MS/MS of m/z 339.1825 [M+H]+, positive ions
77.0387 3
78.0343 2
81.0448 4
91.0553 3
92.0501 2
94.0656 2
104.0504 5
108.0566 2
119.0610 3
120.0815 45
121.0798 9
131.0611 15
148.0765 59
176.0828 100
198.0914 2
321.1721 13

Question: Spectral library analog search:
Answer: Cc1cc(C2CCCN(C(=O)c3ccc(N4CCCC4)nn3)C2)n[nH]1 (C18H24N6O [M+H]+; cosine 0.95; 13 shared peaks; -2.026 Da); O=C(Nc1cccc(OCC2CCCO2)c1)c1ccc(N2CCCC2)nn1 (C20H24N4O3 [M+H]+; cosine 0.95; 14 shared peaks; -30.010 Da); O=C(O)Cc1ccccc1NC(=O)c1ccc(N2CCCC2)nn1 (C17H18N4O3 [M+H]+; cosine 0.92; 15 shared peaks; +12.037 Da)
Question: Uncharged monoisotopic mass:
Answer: 338.1743
Question: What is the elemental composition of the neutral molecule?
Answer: C19H22N4O2
Question: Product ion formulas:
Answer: 321.1721 C19H21N4O+; 176.0828 C9H10N3O+; 148.0765 C9H10NO+; 131.0611 C8H7N2+; 120.0815 C8H10N+; 104.0504 C7H6N+; 81.0448 C4H5N2+; 77.0387 C6H5+
Question: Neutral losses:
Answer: H2O (water) to 321.1721
Question: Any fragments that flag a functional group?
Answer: 91.0553 = benzyl/tropylium; 77.0387 = phenyl
Question: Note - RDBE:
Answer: 11
Question: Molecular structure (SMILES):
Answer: CC1CCN(C(=O)c2ccc(N3CCCC3)nn2)c2c(O)cccc21
Question: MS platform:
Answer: Bruker timsTOF Pro 2
Question: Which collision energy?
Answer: 40 eV
Question: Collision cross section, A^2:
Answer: 182.7
